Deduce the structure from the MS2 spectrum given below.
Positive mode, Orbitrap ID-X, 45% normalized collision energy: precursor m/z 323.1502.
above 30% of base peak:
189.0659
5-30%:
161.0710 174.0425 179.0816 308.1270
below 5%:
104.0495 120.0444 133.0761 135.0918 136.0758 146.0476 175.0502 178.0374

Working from [M+H]+: M = 323.1502 - 1.0073 = 322.1429 Da.
Tolerance 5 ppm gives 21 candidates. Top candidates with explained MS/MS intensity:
C18H18N4O2 -0.2 ppm, 99%
C9H20FN8O2P -0.5 ppm, 94%
C10H20ClFN8O -1.1 ppm, 92%
C15H19FN4O3 -3.7 ppm, 91%
C7H21ClF2N8O2 -4.6 ppm, 56%
Note: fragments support C18H18N4O2 best. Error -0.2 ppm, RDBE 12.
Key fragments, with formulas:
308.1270 C17H16N4O2+, loss of a methyl radical (CH3)
189.0659 C10H9N2O2+, loss of C8H10N2
174.0425 C9H6N2O2+, loss of C9H13N2
161.0710 C9H9N2O+, loss of C9H10N2O
146.0476 C8H6N2O+, loss of C10H13N2O
Matched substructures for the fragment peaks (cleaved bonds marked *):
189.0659 *C(=O)c1ccc2c(OC)n(C)nc2c1
ID: COc1c2ccc(C(=O)N3CCCc4cnccc43)cc2nn1C  FORMULA: C18H18N4O2
